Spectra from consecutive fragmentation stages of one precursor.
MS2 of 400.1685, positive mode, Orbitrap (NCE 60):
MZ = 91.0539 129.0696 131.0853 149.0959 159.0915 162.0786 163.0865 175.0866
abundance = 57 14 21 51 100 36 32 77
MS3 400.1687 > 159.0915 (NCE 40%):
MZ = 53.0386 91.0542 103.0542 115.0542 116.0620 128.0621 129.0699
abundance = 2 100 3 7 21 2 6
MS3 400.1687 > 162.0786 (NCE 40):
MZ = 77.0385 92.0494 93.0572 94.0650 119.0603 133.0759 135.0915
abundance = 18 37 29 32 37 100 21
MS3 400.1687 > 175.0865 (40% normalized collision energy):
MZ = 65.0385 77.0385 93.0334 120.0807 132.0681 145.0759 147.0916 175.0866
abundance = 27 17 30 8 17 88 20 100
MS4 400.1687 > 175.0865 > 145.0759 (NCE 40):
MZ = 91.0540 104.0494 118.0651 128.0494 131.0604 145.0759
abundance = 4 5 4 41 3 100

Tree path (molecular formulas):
C21H26N3O3S+ -(C11H15NO3S)-> C10H11N2+
C21H26N3O3S+ -(C12H16NO2S)-> C9H10N2O+
C21H26N3O3S+ -(C11H15NO2S)-> C10H11N2O+ -(CH2O)-> C9H9N2+
- In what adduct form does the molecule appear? [M+H]+
- Provide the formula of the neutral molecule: C21H25N3O3S
- Annotation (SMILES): Cc1nn(CCNS(=O)(=O)c2ccc3c(c2)CCCC3)c(C)c1-c1ccco1
